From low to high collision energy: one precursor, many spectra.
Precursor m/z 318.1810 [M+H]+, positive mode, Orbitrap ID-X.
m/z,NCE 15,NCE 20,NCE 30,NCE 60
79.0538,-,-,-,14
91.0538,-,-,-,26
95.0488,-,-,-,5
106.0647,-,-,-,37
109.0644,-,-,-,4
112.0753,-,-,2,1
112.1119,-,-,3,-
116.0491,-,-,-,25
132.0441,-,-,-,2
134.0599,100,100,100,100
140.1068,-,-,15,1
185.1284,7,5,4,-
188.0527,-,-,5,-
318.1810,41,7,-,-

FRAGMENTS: 140.1068 C8H14NO+, 134.0599 C8H8NO+, 116.0491 C8H6N+, 106.0647 C7H8N+, 91.0538 C7H7+, 79.0538 C6H7+
FORMULA: C17H23N3O3
SMILES: CNc1ccccc1C(=O)N1CCN(C(=O)C2CCCO2)CC1
